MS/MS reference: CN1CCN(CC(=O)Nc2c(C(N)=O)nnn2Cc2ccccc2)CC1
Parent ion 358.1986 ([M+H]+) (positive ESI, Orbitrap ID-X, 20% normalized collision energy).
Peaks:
<peaks>
70.065 3 "C4H8N+"
91.054 15 "C7H7+"
97.076 21 "C5H9N2+"
98.084 9 "C5H10N2+"
99.092 2 "C5H11N2+"
101.107 6 "C5H13N2+"
111.092 4 "C6H11N2+"
113.107 61 "C6H13N2+"
141.102 8 "C7H13N2O+"
187.087 3
189.102 2
230.093 28
287.187 5
297.183 3 "C16H21N6+"
313.167 7
341.172 55 "C17H21N6O2+"
358.199 100 "C17H24N7O2+"
</peaks>
